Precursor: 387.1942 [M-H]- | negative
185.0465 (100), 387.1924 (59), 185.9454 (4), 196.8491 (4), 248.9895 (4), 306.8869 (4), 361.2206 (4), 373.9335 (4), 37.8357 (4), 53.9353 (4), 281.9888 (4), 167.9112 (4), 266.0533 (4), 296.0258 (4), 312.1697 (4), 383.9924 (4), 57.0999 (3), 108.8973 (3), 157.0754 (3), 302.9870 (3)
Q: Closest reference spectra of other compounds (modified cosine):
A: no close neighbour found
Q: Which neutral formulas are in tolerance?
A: C22H24N6O (+0.8 ppm), C17H24F4N6 (+4.2 ppm), C16H28F4N2O4 (+7.6 ppm), C19H34ClN2O2P (-8.2 ppm), C14H31F2N4O4P (-9.3 ppm); 77 CHNOPSFCl formulas within 10 ppm
Q: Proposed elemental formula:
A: C22H24N6O
Q: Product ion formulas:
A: 312.1697 C16H20N6O-; 185.0465 C9H5N4O-
Q: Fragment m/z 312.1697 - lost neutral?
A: C6H3
Q: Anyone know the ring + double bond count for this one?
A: 14
Q: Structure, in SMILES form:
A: c1ccccc1CN1CC2CN(C(=O)Nc3ccc(-n4cccn4)nc3)CC2C1
Q: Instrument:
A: Bruker timsTOF Pro 2
Q: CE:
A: 20/40/60 eV combined
Q: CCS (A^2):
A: 213.8
